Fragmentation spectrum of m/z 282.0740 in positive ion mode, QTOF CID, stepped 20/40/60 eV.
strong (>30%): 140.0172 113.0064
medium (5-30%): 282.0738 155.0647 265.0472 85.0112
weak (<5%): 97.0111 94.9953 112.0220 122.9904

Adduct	[M+H]+
Fragments	155.0647 C7H11N2S+, 140.0172 C6H6NOS+, 113.0064 C5H5OS+
Formula	C12H15N3OS2
Groups	amide; aniline nitrogen; thiophene; thiazole
Smiles	CC(C)c1cnc(NCc2cc(C(N)=O)cs2)s1
